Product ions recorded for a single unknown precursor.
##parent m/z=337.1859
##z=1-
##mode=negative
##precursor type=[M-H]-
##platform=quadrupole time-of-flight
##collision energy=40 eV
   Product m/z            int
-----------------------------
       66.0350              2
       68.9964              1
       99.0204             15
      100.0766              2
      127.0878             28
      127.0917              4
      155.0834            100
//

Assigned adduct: [M-H]-. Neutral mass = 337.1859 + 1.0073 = 338.1932 Da.
28 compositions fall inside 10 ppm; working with C14H25F3N4O2 (+0.6 ppm; RDBE 3).
Peak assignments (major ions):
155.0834 C7H11N2O2-, loss of C7H13F3N2
127.0878 C6H11N2O-, loss of C8H13F3N2O
99.0204 C3H3N2O2-, loss of C11H21F3N2
Cleavage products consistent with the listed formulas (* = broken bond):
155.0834 *C(=O)NCC(=O)NC(C)(C)C
127.0878 *NCC(=O)NC(C)(C)C
99.0204 *NC(=O)CNC(*)=O
Conclusion: N-tert-butyl-2-{[3-methyl-4-(2,2,2-trifluoroethyl)piperazine-1-carbonyl]amino}acetamide, C14H25F3N4O2, C(=O)(CNC(=O)N1CCN(CC(F)(F)F)C(C)C1)NC(C)(C)C.
